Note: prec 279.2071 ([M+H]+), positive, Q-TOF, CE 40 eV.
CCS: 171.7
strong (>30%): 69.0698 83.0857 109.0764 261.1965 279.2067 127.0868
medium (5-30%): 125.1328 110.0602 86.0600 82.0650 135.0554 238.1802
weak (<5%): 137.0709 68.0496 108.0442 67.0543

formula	C16H26N2O2
smiles	N#CCC1(O)CCN(C(=O)C2CC(C)CC(C)(C)C2)C1
